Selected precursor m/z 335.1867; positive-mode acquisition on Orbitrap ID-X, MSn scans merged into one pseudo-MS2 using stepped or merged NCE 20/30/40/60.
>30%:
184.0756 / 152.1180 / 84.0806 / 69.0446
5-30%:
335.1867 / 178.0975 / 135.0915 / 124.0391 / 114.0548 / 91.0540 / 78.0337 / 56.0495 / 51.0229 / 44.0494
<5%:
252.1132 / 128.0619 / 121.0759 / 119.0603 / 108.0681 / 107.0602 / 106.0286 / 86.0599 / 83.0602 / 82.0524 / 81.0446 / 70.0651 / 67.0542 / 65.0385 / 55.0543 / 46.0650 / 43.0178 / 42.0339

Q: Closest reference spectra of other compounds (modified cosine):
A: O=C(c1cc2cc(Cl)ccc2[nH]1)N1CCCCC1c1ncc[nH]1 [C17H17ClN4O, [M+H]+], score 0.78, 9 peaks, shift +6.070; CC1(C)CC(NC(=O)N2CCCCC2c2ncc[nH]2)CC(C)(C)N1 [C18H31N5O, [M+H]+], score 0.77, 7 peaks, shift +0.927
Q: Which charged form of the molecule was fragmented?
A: [M+H]+
Q: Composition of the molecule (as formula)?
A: C20H22N4O
Q: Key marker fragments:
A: 91.0540 = benzyl/tropylium, 84.0806 = tetrahydropyridinium (piperidine type)
Q: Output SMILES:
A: O=C(c1ccc(Cc2ccccc2)[nH]1)N1CCCCC1c1ncc[nH]1
